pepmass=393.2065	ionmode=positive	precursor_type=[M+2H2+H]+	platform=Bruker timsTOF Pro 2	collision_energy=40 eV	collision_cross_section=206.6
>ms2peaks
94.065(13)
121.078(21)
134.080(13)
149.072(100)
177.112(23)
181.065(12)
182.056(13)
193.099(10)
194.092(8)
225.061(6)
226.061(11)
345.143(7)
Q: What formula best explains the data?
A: C20H25ClN4O2
Q: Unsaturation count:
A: 10
Q: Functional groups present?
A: amide; pyridine; piperidine; pyrazole; aryl chloride
Q: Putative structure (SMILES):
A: CC1Cc2c(nn(C)c2C(=O)N2CCC(c3ccc(Cl)cn3)CC2)C(C)O1
